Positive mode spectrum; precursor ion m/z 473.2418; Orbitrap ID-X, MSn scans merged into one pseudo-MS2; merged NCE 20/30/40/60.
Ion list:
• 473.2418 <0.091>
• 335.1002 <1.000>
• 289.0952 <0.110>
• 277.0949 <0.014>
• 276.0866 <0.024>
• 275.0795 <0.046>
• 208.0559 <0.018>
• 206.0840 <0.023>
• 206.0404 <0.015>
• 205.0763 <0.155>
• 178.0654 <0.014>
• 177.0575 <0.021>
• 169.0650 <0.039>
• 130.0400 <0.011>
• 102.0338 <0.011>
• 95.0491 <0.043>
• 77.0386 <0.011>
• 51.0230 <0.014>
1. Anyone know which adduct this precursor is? [M]+
2. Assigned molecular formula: C27H32F3N2O2+
3. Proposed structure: CC1CCC(C(C)C)C(OC(=O)Cn2c(-c3cccc(C(F)(F)F)c3)[n+](C)c3ccccc32)C1
